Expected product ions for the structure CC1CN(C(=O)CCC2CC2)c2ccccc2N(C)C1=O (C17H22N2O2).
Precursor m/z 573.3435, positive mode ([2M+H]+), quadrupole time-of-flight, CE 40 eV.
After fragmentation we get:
287.1771	33
192.1176	9
191.1188	100
97.0652	8
CCS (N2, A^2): 237.1
